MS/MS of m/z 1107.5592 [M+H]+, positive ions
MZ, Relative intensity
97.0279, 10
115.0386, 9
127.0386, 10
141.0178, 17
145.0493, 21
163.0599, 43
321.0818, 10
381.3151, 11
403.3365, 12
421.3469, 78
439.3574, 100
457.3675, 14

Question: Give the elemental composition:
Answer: C53H86O24
Question: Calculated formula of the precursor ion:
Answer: C53H87O24+
Question: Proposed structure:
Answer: CC1(C)CC2C3=CCC4C5(C)CCC(OC6OC(C(=O)O)C(O)C(O)C6OC6OC(CO)C(O)C(O)C6O)C(C)(CO)C5CCC4(C)C3(C)CCC2(C)C(OC2OCC(O)C(OC3OC(CO)C(O)C(O)C3O)C2O)C1O
Question: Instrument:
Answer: Orbitrap ID-X
Question: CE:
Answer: NCE 20%
